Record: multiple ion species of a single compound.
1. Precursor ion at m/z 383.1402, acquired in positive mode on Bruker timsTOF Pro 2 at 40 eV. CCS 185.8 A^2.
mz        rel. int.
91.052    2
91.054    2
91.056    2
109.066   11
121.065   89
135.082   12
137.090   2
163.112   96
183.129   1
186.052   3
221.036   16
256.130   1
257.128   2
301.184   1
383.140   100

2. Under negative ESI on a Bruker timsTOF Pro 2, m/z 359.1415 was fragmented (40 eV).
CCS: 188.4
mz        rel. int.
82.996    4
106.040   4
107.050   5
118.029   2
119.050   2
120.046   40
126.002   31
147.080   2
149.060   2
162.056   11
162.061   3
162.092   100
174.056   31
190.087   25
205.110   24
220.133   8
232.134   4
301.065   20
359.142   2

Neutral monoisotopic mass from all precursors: 360.1510 from 383.1402 as [M+Na]+; 360.1488 from 359.1415 as [M-H]-.
Neutral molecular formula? C19H24N2O3S
Fragment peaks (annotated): from the [M-H]- precursor, 205.110 C12H15NO2-; 190.087 C11H12NO2-; 174.056 C10H8NO2-; 162.092 C10H12NO-; 126.002 C5H4NOS-
Identify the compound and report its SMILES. COc1ccc(C(NC(=O)CCNC(=O)c2ccsc2)C(C)C)cc1
